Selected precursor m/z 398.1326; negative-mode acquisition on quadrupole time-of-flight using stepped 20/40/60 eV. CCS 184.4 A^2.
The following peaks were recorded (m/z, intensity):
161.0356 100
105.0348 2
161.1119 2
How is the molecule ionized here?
[M-H]-
Based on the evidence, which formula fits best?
C21H19F2N3O3
What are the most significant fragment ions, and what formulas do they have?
161.0356 C8H5N2O2-
Which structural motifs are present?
amide; benzene ring; aryl fluoride
Canonical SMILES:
O=C(CCn1[nH]c(=O)c2ccccc2c1=O)N(Cc1c(F)cccc1F)C1CC1
Proposed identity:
N-cyclopropyl-N-[(2,6-difluorophenyl)methyl]-3-(1,4-dioxo-1,2,3,4-tetrahydrophthalazin-2-yl)propanamide
